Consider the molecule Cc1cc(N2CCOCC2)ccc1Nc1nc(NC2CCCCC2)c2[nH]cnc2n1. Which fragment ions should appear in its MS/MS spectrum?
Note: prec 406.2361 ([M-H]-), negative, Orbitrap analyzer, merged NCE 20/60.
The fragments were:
  {106.0281, 68}
  {107.0359, 78}
  {132.0312, 30} C5H2N5-
  {216.1134, 107}
  {253.1074, 24}
  {278.1149, 22} C14H12N7-
  {280.1293, 22} C14H14N7-
  {282.1350, 30}
  {307.1299, 29} C16H15N6O-
  {308.1253, 113} C15H14N7O-
  {322.1409, 93} C16H16N7O-
  {324.1566, 85} C16H18N7O-
  {335.1846, 36}
  {360.1928, 49} C20H22N7-
  {370.0840, 28}
  {406.2344, 999} C22H28N7O-
